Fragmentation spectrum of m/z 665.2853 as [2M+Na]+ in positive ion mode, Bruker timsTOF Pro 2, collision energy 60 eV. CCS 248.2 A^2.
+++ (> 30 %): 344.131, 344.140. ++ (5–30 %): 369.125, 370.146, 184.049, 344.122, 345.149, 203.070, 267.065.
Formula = C19H19N3O2
Smiles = O=C(NC1(c2ccccc2)CCOCC1)c1n[nH]c2ccccc12
